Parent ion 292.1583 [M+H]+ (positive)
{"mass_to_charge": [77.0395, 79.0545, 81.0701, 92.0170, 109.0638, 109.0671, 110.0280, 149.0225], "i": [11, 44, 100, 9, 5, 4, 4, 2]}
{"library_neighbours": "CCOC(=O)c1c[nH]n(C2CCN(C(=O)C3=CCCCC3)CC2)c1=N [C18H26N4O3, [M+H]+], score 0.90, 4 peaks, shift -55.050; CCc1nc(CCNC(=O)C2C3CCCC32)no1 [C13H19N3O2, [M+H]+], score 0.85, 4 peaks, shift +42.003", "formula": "C13H25NO4S", "smiles": "CC(C)(C)S(=O)(=O)CCNC(=O)C1(O)CCCCC1", "instrument": "Bruker timsTOF Pro 2", "collision_energy": "60 eV", "ccs": "166.4"}
